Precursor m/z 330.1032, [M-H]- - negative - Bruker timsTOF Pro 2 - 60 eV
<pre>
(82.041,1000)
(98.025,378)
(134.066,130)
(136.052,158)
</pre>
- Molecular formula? C15H17N5O2S
- What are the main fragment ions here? 136.052 C6H6N3O-, 82.041 C3H4N3-
- Enter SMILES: c1(NC(=O)CCc2nc(-c3ccsc3)no2)ccnn1C(C)C
